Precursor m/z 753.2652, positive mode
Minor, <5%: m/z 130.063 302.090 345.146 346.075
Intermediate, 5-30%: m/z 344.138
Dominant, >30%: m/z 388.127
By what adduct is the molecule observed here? [2M+Na]+. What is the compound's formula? C20H19N3O4. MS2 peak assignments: 388.127 C20H19N3NaO4+, 302.090 C16H13N3NaO2+. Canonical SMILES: COC(=O)c1ccc(C=Cc2cc(C(=O)O)c3cnn(C(C)C)c3n2)cc1. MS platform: Bruker timsTOF Pro 2. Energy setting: stepped 20/40/60 eV. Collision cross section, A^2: 277.6.
